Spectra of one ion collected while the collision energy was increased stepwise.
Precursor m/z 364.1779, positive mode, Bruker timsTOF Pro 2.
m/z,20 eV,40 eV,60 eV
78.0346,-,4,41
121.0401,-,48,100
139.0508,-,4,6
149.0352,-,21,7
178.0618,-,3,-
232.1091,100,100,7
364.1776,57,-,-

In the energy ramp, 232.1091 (C12H14N3O2+) starts as the base peak and 121.0401 (C6H5N2O+) ends as it.
ADDUCT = [M+H]+
FRAGMENTS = 232.1091 C12H14N3O2+, 149.0352 C7H5N2O2+, 121.0401 C6H5N2O+, 78.0346 C5H4N+
FORMULA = C20H21N5O2
SMILES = C(C1CCCN1C(=O)c1ccc(C(N)=O)cn1)n1c(C)nc2ccccc21
NAME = 6-{2-[(2-methyl-1H-1,3-benzodiazol-1-yl)methyl]pyrrolidine-1-carbonyl}pyridine-3-carboxamide
